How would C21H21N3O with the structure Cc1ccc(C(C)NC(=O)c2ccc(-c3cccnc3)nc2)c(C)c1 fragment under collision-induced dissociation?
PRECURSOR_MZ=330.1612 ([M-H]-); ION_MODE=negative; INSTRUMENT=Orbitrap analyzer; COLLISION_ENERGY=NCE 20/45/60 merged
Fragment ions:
- short: 198.0664 [C11H8N3O-]
- medium: 41.9980 [CNO-]
- tall: 155.0607 [C10H7N2-], 330.1613 [C21H20N3O-]
